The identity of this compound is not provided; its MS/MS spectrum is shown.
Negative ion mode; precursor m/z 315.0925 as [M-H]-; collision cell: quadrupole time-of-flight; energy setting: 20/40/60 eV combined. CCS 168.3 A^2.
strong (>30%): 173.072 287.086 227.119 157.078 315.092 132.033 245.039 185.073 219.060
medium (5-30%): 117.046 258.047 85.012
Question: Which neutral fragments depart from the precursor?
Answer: N2 (nitrogen) to 287.086
Question: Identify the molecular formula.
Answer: C15H16N4O2S
Question: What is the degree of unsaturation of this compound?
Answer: 10
Question: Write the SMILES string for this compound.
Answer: CCc1nnsc1C(=O)N1CC(C)C(=O)Nc2ccccc21
